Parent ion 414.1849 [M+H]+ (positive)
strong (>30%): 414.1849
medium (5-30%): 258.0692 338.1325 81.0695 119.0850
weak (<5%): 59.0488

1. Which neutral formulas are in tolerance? C22H27N3O3S (+0.8 ppm), C22H25ClFN5 (-1.5 ppm), C17H28ClN7OS (+2.8 ppm); 59 CHNOPSFCl formulas within 5 ppm
2. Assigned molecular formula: C22H27N3O3S
3. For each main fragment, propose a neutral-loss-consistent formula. 338.1325 C19H20N3OS+, 258.0692 C13H12N3OS+, 81.0695 C6H9+, 59.0488 C3H7O+
4. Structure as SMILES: Cn1c(=O)cc(NC2CCC(OCCOC)CC2)c2cc(-c3cncs3)ccc21
5. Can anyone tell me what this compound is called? CD38 inhibitor 1
6. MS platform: Orbitrap ID-X
7. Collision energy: 20% (normalized)
